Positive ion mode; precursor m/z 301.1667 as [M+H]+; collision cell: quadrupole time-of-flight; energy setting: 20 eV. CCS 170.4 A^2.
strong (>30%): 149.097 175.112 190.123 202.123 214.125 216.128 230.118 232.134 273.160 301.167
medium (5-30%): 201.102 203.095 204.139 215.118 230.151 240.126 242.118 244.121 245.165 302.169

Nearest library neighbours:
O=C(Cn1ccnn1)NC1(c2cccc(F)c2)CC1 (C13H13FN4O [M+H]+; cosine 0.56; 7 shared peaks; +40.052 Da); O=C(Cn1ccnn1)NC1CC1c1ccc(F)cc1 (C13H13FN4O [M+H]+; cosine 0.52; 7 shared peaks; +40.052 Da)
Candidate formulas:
C16H20N4O2 (+2.7 ppm), C14H25N2O3P (-2.9 ppm), C12H25FO7 (+3.3 ppm), C11H21ClN8 (+5.5 ppm), C8H25ClN8S (-5.7 ppm); 25 CHNOPSFCl formulas within 10 ppm
Assigned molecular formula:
C16H20N4O2
Deduce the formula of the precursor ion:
C16H21N4O2+
RDB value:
9
SMILES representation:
COc1ccc2c(c1)CC(C)N(C(=O)c1cn(C)nn1)C2C
